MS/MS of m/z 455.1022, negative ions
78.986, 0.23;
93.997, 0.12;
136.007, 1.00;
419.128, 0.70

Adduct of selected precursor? [M+Cl]-. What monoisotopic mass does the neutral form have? 420.1331. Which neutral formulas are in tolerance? C18H23F3N2O4S (-0.6 ppm), C26H19F3O2 (-2.2 ppm), C17H28ClF3O4S (-5.0 ppm); 110 CHNOPSFCl formulas within 5 ppm. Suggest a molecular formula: C18H23F3N2O4S. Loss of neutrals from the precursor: ClH (hydrogen chloride) to 419.128. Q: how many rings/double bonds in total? 7. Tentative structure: S(=O)(=O)(CC(=O)NC)C1CCN(C(=O)CCc2ccc(C(F)(F)F)cc2)CC1. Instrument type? Orbitrap ID-X. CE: NCE 30.
